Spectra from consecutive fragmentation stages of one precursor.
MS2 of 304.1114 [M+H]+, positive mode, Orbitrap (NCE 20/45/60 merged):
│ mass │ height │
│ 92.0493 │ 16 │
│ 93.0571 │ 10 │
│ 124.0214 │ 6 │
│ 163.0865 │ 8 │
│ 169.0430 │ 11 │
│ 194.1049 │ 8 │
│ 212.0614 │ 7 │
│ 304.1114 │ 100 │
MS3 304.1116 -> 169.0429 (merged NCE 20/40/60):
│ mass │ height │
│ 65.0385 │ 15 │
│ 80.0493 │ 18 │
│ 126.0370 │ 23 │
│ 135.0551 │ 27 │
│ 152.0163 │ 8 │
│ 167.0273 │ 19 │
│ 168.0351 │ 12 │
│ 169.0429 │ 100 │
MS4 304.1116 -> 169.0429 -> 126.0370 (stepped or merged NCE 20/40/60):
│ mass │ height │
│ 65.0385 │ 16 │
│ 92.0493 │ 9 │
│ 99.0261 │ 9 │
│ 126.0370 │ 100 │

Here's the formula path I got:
C15H18N3O2S+ -(C8H9NO)-> C7H9N2OS+ -(CHNO)-> C6H8NS+
Assigned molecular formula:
C15H17N3O2S
Structure, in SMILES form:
c12c(SCc3ccncc3)nc(=O)n(CCO)c1CCC2
